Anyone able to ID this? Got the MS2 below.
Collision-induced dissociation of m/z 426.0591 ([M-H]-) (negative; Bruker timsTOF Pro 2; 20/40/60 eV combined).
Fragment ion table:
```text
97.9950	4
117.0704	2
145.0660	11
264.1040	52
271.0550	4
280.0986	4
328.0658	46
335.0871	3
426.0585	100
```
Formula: C20H17N3O4S2
Smiles: c1(C)c(C(=O)Nc2ccc(S(=O)(=O)Nc3nccs3)cc2)oc2ccc(C)cc12
